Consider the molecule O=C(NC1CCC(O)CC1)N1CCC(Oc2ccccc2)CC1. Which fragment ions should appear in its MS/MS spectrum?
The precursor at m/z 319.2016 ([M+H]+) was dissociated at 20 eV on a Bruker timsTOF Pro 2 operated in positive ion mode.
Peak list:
178.1234/999 | 319.2021/378 | 204.1028/166 | 84.0814/136 | 225.1604/28
Ion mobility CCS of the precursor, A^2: 185.7
